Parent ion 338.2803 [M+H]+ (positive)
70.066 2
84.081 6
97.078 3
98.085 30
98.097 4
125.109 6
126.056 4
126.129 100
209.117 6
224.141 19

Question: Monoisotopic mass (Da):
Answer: 337.2729
Question: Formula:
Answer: C19H35N3O2
Question: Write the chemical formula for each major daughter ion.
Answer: 126.129 C8H16N+, 125.109 C7H13N2+, 98.097 C6H12N+, 98.085 C5H10N2+, 84.081 C5H10N+
Question: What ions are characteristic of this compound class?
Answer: 84.081 = tetrahydropyridinium (piperidine type)
Question: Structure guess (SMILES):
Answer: CCCN1CCC(N2CCN(C(=O)CC3(O)CCCC3)CC2)CC1
Question: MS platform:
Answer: Bruker timsTOF Pro 2
Question: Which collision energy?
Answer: 40 eV
Question: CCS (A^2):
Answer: 179.0
